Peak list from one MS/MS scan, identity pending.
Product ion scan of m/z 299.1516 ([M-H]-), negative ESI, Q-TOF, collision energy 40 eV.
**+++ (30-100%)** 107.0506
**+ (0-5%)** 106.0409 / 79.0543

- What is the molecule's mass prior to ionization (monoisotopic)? 300.1586
- Precursor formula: C16H19N4O2-
- Fragment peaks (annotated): 107.0506 C7H7O-
- Assignment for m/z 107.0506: C7H7O-
- The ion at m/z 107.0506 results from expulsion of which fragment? C9H12N4O
- Molecular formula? C16H20N4O2
- Ring/double-bond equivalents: 9
- Notes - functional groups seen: amide, phenol, benzene ring
- Elucidated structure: O=C(Cc1cccc(O)c1)Nc1ncn(C2CCCCC2)n1
